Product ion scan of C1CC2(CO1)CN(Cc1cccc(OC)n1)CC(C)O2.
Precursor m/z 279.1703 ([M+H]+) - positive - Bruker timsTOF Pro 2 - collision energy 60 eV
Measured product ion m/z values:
77.0395 967 C6H5+
78.0345 155 C5H4N+
79.0425 999 C5H5N+
79.0552 187 C6H7+
80.0498 178 C5H6N+
84.0817 147 C5H10N+
92.0499 430 C6H6N+
93.0577 186 C6H7N+
94.0656 550 C6H8N+
107.0371 687 C6H5NO+
122.0606 794 C7H8NO+
146.0607 96 C9H8NO+
